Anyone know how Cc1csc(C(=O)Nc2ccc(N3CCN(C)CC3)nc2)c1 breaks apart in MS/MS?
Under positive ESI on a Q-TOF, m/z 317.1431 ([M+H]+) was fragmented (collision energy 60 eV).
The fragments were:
S >30% at m/z 119.0243 [C6H3N2O+] 125.0061 [C6H5OS+] 162.0665 [C8H8N3O+].
M 5-30% at m/z 97.0113 [C5H5S+] 108.0688 [C6H8N2+] 135.0558 135.0796 136.0869 [C7H10N3+].
CCS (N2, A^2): 183.5
